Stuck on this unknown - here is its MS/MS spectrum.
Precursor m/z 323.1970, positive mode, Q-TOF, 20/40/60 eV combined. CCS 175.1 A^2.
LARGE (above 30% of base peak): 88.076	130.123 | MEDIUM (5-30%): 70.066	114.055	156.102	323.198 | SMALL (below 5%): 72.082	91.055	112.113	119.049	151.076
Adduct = [M+H]+
Formula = C17H26N2O4
Groups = phenol, methoxy, urea, benzene ring
Smiles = COc1cc(CCNC(=O)N2CCC(C)OC(C)C2)ccc1O
